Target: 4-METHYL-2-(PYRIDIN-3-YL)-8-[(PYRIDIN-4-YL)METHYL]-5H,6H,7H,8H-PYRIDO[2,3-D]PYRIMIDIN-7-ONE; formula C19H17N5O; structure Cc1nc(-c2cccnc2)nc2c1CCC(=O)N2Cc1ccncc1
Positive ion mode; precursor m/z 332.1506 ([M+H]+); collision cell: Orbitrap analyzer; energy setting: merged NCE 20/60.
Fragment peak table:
65.0382,"3"
80.0490,"8" = C5H6N+
92.0490,"16" = C6H6N+
93.0569,"23" = C6H7N+
105.0443,"3" = C6H5N2+
107.0599,"2" = C6H7N2+
185.0944,"4" = C11H11N3+
211.0976,"7" = C12H11N4+
225.1133,"4" = C13H13N4+
226.0972,"3" = C13H12N3O+
239.0927,"2" = C13H11N4O+
332.1504,"100" = C19H18N5O+
